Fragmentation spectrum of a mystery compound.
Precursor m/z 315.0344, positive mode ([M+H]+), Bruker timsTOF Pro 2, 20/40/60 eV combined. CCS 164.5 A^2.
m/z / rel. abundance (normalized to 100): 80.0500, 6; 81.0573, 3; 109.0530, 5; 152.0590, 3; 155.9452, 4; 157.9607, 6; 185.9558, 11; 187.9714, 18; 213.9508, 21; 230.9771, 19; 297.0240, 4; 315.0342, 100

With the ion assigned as [M+H]+, the free molecule has mass 315.0344 - 1.0073 = 314.0271.
Elemental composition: C12H15BrN2O3, +1.7 ppm, RDBE 6.
My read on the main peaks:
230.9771 C7H8BrN2O2+, loss of C5H8O
213.9508 C7H5BrNO2+, loss of C5H11NO
187.9714 C6H7BrNO+, loss of C6H9NO2
185.9558 C6H5BrNO+, loss of C6H11NO2
157.9607 C5H5BrN+, loss of C7H11NO3
109.0530 C6H7NO+, loss of C6H9BrNO2
80.0500 C5H6N+, loss of C7H10BrNO3
Assigned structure Cn1cc(Br)c(C(=O)NC2CCCOC2)cc1=O; molecular formula C12H15BrN2O3.
